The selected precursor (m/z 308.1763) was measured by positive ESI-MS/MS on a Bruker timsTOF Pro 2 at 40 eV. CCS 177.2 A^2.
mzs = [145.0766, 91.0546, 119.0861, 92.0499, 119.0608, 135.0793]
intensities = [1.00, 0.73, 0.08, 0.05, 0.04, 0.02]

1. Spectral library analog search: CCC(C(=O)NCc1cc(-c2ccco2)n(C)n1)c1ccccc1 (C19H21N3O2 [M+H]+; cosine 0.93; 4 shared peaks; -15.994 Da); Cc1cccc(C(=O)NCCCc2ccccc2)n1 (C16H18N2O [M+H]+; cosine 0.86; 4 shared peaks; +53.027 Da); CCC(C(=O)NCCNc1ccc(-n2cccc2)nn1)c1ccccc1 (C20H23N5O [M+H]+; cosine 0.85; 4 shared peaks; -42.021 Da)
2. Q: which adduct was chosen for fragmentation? [M+H]+
3. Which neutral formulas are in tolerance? C19H21N3O (+1.8 ppm), C9H22FN9S (-4.1 ppm), C13H23F2N3O3 (-5.6 ppm), C12H26N3O4P (+9.5 ppm); 17 CHNOPSFCl formulas within 10 ppm
4. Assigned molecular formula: C19H21N3O
5. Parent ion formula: C19H22N3O+
6. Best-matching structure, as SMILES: CCC(C(=O)NC(C)c1nc2ccccc2[nH]1)c1ccccc1
